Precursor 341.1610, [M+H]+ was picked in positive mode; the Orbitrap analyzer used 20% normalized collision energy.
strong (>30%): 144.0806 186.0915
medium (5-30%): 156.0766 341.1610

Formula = C18H20N4O3
Fragments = 186.0915 C12H12NO+; 156.0766 C6H10N3O2+; 144.0806 C10H10N+
Groups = amide, imide, urea, benzene ring, indole, piperazine
Smiles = C(CC(=O)N1CCN2C(=O)NC(=O)C2C1)c1c[nH]c2ccc(C)cc12
